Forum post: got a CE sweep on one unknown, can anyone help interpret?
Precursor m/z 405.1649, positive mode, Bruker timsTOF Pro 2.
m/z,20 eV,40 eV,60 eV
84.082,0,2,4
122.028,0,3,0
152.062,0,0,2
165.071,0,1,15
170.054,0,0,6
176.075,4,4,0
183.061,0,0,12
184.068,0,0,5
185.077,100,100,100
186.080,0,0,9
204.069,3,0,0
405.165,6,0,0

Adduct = [M+H]+
Fragments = 185.077 C13H10F+; 183.061 C13H8F+
Formula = C21H25FN2O3S
Smiles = c1ccc(-c2ccc(CNC(=O)C3CCN(S(=O)(=O)CC)CC3)c(F)c2)cc1
Name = 1-(ethanesulfonyl)-N-({3-fluoro-[1,1'-biphenyl]-4-yl}methyl)piperidine-4-carboxamide
